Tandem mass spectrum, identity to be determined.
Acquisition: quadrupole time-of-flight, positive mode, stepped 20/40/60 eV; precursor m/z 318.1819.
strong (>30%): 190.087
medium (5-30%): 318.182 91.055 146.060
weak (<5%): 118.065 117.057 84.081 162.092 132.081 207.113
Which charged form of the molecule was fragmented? [M+H]+. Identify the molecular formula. C17H23N3O3. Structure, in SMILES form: O=C(NC1CCCCNC1=O)c1ccc(N2CCOCC2)cc1.
